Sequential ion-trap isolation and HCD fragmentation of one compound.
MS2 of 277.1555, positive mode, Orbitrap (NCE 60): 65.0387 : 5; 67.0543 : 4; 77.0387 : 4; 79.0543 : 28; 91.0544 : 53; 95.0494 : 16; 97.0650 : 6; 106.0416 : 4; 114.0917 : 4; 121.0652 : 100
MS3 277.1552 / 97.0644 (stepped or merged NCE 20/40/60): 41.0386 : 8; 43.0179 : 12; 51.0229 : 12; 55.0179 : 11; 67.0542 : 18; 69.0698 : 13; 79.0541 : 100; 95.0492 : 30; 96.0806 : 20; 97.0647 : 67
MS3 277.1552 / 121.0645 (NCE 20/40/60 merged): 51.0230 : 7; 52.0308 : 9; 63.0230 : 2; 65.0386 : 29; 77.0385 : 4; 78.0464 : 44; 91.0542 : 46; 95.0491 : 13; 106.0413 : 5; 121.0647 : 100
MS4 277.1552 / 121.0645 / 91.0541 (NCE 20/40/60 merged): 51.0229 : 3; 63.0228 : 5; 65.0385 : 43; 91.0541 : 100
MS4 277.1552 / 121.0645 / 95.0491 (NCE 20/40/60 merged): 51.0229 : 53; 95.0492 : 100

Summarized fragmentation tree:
C15H21N2O3+, minus C9H12N2O2 gives C6H9O+
C15H21N2O3+, minus C7H12N2O2 gives C8H9O+, minus CH2O gives C7H7+
C15H21N2O3+, minus C7H12N2O2 gives C8H9O+, minus C2H2 gives C6H7O+
Adduct	[M+H]+
Formula	C15H20N2O3
Smiles	COc1cccc(CNC(=O)NC2CC3CCC2O3)c1
